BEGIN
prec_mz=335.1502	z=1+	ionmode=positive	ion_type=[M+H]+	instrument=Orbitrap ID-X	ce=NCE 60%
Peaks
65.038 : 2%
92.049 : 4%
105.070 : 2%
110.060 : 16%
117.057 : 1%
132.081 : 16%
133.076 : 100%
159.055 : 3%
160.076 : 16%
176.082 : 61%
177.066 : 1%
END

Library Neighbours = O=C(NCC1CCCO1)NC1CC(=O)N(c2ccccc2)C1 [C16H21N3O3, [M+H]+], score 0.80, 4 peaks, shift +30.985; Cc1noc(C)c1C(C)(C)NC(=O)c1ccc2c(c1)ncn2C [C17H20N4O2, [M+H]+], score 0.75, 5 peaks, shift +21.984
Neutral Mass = 334.1430
Formula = C19H18N4O2
Smiles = Cc1ccc2ncc(C(=O)NC(C)c3ccc4c(c3)CC(=O)N4)n2c1
